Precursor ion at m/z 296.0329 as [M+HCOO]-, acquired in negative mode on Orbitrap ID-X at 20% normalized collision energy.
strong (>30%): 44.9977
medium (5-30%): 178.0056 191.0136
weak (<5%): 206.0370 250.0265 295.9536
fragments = 178.0056 C9H5ClNO-, 44.9977 CHO2-
formula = C12H10ClNO3
rdbe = 8
groups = carboxylic acid; benzene ring; pyridine; aryl chloride
name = 6-chloro-1-ethyl-4-oxo-1,4-dihydroquinoline-3-carboxylic acid
smiles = CCn1cc(C(=O)O)c(=O)c2cc(Cl)ccc21
